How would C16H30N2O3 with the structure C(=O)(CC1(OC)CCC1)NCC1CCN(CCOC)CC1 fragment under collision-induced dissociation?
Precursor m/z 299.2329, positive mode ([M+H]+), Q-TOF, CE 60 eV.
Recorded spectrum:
|m/z|rel_int|Annotation|
|-----|-----|-----|
|67.054|124|C5H7+|
|79.055|244|C6H7+|
|81.070|197|C6H9+|
|82.065|197|C5H8N+|
|85.065|133|C5H9O+|
|94.066|124|C6H8N+|
|96.081|176|C6H10N+|
|98.097|777|C6H12N+|
|102.092|164|C5H12NO+|
|124.113|272|C8H14N+|
|156.139|1000|C9H18NO+|
|167.119|286|C9H15N2O+|
CCS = 172.7
